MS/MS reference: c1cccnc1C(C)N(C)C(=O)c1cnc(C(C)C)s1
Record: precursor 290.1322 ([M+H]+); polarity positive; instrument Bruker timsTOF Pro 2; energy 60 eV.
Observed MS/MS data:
77.0393	104	C6H5+
78.0344	842	C5H4N+
79.0549	38
80.0507	30	C5H6N+
82.0657	21
83.9907	846	C3H2NS+
106.0652	999	C7H8N+
112.0217	66	C5H6NS+
113.0298	87	C5H7NS+
126.0376	612	C6H8NS+
128.0525	23	C6H10NS+
154.0328	23	C7H8NOS+
